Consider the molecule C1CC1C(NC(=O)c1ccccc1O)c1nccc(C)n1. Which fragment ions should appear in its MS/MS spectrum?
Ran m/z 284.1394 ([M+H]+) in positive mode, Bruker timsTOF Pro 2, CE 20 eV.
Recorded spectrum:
147.093 100
164.119 12
284.140 8
121.030 7
145.077 5
132.070 4
267.114 2
CCS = 165.9
